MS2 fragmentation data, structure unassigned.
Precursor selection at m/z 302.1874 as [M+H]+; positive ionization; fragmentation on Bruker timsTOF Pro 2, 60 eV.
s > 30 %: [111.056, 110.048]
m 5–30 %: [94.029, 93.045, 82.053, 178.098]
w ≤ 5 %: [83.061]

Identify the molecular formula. C17H23N3O2. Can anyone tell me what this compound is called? N-[3-(3-cyanopropoxy)pyridin-2-yl]-2-cyclohexylacetamide. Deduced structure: N#CCCCOc1cccnc1NC(=O)CC1CCCCC1.
